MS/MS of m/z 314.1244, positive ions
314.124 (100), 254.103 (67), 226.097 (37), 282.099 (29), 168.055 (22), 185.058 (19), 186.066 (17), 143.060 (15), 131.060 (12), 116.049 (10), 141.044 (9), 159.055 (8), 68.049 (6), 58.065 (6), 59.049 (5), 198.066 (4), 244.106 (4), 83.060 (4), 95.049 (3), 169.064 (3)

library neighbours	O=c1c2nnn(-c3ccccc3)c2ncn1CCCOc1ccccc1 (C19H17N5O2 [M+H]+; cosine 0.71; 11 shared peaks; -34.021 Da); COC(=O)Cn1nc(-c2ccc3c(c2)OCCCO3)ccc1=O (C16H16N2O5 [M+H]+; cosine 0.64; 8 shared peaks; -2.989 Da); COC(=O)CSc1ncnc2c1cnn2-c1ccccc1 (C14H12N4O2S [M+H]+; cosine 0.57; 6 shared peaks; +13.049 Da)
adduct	[M+H]+
candidate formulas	C13H17F2N5S (-0.5 ppm), C15H15N5O3 (-1.2 ppm), C11H19F3N3O2P (+1.4 ppm), C10H15F4N5O2 (+3.0 ppm), C12H16FN5O4 (-4.8 ppm); 20 CHNOPSFCl formulas within 5 ppm
formula	C15H15N5O3
fragments	282.099 C14H12N5O2+, 254.103 C13H12N5O+, 59.049 C3H7O+
rdbe	11
smiles	CCC(C(=O)OC)n1cnc2c(nnn2-c2ccccc2)c1=O
instrument	Orbitrap ID-X
collision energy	stepped or merged NCE 20/30/60
